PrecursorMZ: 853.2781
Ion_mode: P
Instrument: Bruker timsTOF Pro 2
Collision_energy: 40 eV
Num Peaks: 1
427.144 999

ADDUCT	[2M+H]+
FORMULA	C21H22N4O4S
SMILES	c1nc2ccccc2c(=O)n1-c1ccc(C(=O)N2CCCN(S(C)(=O)=O)CC2)cc1
